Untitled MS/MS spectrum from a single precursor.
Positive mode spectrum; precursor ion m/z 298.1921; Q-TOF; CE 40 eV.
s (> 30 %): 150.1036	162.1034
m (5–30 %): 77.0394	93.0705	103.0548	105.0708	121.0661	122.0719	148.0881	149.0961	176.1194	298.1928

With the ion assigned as [M+H]+, the free molecule has mass 298.1921 - 1.0073 = 297.1848.
Elemental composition C18H23N3O (+2.4 ppm, RDBE 9), picked from 15 formulas within 10 ppm.
Top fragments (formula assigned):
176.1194 C10H14N3+, loss of C8H10O
162.1034 C9H12N3+, loss of C9H12O
150.1036 C8H12N3+, loss of C10H12O
149.0961 C10H13O+, loss of C8H11N3
148.0881 C8H10N3+, loss of C10H14O
122.0719 C6H8N3+, loss of C12H16O
121.0661 C8H9O+, loss of C10H15N3
105.0708 C8H9+, loss of C10H15N3O
103.0548 C8H7+, loss of C10H17N3O
Verdict: CCc1cccc(OCCn2nc(C3CC3)nc2C2CC2)c1 (formula C18H23N3O).
